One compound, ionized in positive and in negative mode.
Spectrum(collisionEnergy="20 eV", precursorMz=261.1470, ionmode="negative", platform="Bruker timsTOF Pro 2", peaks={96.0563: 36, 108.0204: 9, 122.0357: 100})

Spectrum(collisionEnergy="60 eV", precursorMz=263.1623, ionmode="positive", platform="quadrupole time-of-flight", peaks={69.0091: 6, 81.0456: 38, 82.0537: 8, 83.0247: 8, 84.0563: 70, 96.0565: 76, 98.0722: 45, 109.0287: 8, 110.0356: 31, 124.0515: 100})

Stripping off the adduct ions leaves 262.1543 from 261.1470 as [M-H]-, 262.1550 from 263.1623 as [M+H]+.
1. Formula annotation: C12H18N6O
2. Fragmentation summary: from the [M-H]- precursor, 122.0357 C5H4N3O-; 108.0204 C4H2N3O-; 96.0563 C4H6N3-
3. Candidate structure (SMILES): Cc1cn[nH]c1NC(=O)Nc1cnn(CC(C)C)c1
